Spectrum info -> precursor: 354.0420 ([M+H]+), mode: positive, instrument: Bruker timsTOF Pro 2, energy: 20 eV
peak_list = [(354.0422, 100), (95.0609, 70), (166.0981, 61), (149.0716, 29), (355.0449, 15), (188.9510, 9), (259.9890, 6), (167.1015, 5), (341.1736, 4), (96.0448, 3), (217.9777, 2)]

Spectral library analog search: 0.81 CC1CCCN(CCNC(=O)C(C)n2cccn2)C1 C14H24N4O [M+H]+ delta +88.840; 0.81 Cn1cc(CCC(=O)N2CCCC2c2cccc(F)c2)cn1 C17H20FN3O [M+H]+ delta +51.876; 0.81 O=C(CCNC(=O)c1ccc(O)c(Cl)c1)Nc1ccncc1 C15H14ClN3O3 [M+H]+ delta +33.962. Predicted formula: C15H13Cl2N3O3. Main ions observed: 259.9890 C10H8Cl2NO3+; 188.9510 C7H3Cl2O2+; 166.0981 C8H12N3O+; 149.0716 C8H9N2O+; 95.0609 C5H7N2+. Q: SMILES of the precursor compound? O=C(CCNC(=O)c1c(O)cc(Cl)cc1Cl)Nc1ccncc1.
